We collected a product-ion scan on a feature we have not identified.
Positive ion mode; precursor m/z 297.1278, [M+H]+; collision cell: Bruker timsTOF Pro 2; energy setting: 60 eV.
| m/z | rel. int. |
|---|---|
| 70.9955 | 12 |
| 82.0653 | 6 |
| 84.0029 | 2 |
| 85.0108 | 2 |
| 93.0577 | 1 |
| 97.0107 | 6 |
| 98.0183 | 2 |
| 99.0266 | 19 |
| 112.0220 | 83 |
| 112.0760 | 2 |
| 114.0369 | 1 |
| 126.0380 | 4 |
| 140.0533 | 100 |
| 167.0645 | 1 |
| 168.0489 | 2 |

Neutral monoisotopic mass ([M+H]+): 297.1278 - 1.0073 = 296.1205 Da
33 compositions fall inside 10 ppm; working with C14H20N2O3S (+3.6 ppm; RDBE 6).
Peak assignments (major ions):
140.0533 C7H10NS+, loss of C7H11NO3
126.0380 C6H8NS+, loss of C8H13NO3
112.0220 C5H6NS+, loss of C9H15NO3
97.0107 C5H5S+, loss of C9H16N2O3
82.0653 C5H8N+, loss of C9H13NO3S
The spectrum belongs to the C14H20N2O3S compound Cc1nc(CCCC(=O)NC2CCC(C(=O)O)C2)cs1.
